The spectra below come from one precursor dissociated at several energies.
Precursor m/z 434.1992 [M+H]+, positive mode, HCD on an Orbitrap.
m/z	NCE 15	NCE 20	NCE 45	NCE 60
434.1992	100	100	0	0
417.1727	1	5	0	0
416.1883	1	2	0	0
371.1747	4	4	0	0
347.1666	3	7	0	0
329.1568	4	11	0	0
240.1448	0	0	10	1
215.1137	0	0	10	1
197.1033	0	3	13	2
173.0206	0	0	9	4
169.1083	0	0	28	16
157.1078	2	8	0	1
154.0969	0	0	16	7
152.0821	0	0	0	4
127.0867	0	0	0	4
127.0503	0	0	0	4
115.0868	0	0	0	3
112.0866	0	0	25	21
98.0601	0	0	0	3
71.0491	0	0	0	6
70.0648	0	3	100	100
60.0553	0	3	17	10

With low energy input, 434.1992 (C15H28N7O8+) is the prominent product ion; with high energy input, 70.0648 (C4H8N+) is.
Which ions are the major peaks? 329.1568 C12H21N6O5+; 197.1033 C8H13N4O2+; 169.1083 C7H13N4O+; 154.0969 C7H12N3O+; 112.0866 C5H10N3+; 70.0648 C4H8N+; 60.0553 CH6N3+
State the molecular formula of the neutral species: C15H27N7O8
How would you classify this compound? Organic acids and derivatives > Carboxylic acids and derivatives > Amino acids, peptides, and analogues
Name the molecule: Arg-gly-asp-ser
Write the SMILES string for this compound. NC(N)=NCCCC(N)C(=O)NCC(=O)NC(CC(=O)O)C(=O)NC(CO)C(=O)O
